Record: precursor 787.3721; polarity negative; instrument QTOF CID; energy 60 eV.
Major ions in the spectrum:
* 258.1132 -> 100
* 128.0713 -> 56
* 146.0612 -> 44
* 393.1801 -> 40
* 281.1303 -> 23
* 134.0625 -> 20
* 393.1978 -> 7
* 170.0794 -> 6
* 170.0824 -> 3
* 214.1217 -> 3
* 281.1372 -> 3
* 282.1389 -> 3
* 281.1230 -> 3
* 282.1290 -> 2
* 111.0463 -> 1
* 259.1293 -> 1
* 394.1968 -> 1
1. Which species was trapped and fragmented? [2M-H]-
2. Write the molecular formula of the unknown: C23H26N2O4
3. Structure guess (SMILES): Cc1ccc(C(=O)NC(CC(=O)NC2(CC(=O)O)CCC2)c2ccccc2)cc1
